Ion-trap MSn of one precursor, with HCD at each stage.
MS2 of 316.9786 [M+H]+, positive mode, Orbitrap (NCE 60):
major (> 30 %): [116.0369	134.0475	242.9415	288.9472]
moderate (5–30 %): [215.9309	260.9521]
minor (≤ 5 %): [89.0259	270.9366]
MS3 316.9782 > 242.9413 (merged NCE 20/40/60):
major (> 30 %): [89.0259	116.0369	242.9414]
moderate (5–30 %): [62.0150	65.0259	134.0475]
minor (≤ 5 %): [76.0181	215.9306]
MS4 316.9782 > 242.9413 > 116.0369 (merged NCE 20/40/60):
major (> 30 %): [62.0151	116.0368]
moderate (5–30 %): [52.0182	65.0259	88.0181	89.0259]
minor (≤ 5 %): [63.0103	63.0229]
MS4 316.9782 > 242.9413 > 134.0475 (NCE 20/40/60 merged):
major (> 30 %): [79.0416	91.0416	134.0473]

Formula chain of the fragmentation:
C10H10IN2O2+ -(C3H6O2)-> C7H4IN2+ -(I)-> C7H4N2+
1. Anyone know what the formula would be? C10H9IN2O2
2. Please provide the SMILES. CCOC(=O)c1cccn2c(I)cnc12
3. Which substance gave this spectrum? ethyl 3-iodoimidazo[1,2-a]pyridine-8-carboxylate
